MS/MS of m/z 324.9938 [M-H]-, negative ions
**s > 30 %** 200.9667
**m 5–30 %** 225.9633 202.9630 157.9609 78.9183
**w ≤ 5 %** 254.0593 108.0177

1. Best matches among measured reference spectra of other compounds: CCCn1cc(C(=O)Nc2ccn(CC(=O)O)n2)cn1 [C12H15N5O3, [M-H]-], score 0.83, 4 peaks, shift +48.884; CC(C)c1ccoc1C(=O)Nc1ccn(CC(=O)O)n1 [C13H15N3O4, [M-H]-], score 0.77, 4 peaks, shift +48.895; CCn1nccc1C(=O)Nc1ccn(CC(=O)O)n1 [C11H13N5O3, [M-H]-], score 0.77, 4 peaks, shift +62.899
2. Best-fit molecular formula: C11H11BrN4O3
3. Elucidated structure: Cn1cc(Br)cc1C(=O)Nc1ccn(CC(=O)O)n1
4. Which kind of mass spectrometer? Bruker timsTOF Pro 2
5. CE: 40 eV
6. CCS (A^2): 185.9
